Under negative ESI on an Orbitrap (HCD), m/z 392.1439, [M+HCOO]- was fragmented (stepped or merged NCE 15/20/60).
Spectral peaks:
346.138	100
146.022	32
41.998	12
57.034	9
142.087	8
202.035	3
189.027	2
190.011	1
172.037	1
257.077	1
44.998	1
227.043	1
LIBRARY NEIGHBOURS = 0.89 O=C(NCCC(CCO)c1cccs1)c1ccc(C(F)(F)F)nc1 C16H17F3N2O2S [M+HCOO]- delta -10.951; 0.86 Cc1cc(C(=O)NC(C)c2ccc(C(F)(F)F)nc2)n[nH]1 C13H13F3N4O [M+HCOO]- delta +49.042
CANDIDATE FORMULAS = C15H20F3N3O3 (+0.1 ppm), C10H26FN5O3S2 (-1.2 ppm), C11H19F2N9S (+1.4 ppm), C11H27FN3O4PS (+3.8 ppm), C13H25F3NO4P (-4.7 ppm); 31 CHNOPSFCl formulas within 5 ppm
FORMULA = C15H20F3N3O3
FRAGMENTS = 346.138 C15H19F3N3O3-; 142.087 C7H12NO2-; 57.034 C3H5O-; 41.998 CNO-
DIAGNOSTIC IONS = 41.998 = cyanate
RDBE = 6
SMILES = FC(F)(F)c1cc(C(=O)NCC2(CO)COCC(C)N2C)ccn1
